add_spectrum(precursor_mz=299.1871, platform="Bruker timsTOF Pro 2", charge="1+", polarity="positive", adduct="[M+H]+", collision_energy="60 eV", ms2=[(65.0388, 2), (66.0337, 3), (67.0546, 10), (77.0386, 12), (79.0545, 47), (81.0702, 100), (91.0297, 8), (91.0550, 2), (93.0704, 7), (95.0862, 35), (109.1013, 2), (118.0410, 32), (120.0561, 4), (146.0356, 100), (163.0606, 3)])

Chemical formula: C17H22N4O
Candidate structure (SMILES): n1cccn2cc(C(=O)NC3CC4CCC3(C)C4(C)C)nc12
